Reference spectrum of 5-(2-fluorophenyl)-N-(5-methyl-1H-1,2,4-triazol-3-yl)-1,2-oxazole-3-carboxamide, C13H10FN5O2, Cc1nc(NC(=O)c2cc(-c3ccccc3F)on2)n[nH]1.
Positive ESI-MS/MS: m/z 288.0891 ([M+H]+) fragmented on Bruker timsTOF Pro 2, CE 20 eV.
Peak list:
S [over 30%]: [125.046 [C4H5N4O+] / 288.090 [C13H11FN5O2+]]
M [5 to 30%]: [123.025 / 164.051 [C9H7FNO+] / 190.030 [C10H5FNO2+] / 270.079 [C13H9FN5O+]]
W [up to 5%]: [208.040]
